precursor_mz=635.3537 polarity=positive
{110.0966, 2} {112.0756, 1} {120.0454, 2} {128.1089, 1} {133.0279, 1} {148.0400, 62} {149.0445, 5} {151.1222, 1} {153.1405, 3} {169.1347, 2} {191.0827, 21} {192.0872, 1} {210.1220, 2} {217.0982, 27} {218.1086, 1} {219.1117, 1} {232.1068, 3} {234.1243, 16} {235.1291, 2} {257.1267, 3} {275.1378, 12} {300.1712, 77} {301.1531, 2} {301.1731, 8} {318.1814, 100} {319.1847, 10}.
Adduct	[2M+H]+
Formula	C17H23N3O3
Groups	amide, alcohol, tertiary amine, benzene ring, piperazine
Smiles	NC(=O)c1cccc(C(=O)N2CCN(C3CCCC3O)CC2)c1
Instrument	Bruker timsTOF Pro 2
Collision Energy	60 eV
Ccs	252.5
